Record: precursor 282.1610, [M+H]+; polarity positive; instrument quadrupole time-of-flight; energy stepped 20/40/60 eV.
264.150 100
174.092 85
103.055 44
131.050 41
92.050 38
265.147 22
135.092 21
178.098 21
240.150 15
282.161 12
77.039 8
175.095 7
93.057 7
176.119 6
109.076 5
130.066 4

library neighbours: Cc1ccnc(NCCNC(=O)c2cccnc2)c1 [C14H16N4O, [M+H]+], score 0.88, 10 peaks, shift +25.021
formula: C17H19N3O
groups: lactam, tertiary amine, benzene ring, pyridine
smiles: O=C1CC(c2ccccc2)N(Cc2ccccn2)CCN1
